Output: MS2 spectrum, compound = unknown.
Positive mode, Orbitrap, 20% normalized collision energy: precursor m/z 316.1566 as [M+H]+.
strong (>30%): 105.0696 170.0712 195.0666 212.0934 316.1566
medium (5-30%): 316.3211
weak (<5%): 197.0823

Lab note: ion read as [M+H]+, so M = 316.1566 - 1.0073 = 315.1493 Da.
A 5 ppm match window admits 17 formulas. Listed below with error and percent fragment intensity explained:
C16H18FN5O -0.7 ppm, 100%
C16H26FNS2 +0.8 ppm, 80%
C19H17N5 +2.9 ppm, 100%
C15H22FNO5 +3.6 ppm, 80%
Coverage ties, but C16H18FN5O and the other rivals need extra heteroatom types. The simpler C19H17N5 is right (+2.9 ppm; RDBE 14).
Here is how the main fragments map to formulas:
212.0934 C11H10N5+, loss of C8H8
195.0666 C11H7N4+, loss of C8H11N
170.0712 C10H8N3+, loss of C9H10N2
105.0696 C8H9+, loss of C11H9N5
Proposed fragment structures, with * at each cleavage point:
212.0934 *N=C(NC#N)Nc1cccc2ncccc12
170.0712 *C(=NC(C)c1ccccc1)NC#N
105.0696 *C(C)c1ccccc1
We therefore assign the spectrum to CC(N=C(NC#N)Nc1cccc2ncccc12)c1ccccc1, a compound of formula C19H17N5.
